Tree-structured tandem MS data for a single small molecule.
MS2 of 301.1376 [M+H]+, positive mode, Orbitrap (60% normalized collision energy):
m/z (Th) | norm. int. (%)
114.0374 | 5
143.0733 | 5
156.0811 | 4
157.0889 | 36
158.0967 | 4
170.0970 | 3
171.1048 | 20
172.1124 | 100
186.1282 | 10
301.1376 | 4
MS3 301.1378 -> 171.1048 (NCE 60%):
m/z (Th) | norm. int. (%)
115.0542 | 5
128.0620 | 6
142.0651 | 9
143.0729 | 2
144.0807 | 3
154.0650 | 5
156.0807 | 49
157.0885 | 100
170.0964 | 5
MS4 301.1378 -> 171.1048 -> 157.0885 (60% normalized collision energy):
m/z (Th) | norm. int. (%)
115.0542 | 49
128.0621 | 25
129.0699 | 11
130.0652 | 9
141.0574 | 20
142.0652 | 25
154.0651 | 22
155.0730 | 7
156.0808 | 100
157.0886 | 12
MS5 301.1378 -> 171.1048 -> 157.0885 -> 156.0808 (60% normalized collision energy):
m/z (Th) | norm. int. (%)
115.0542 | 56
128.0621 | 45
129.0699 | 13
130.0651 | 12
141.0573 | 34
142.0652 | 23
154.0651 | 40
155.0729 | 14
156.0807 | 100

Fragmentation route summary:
C17H21N2OS+ -(C5H8NOS)-> C12H13N+ -(CH2)-> C11H11N+ -(H)-> C11H10N+
- what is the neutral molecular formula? C17H20N2OS
- Give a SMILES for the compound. CCc1ccc2nc(C)cc(C(=O)N3CCSCC3)c2c1
- Proposed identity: 6-ETHYL-2-METHYL-4-(THIOMORPHOLINE-4-CARBONYL)QUINOLINE
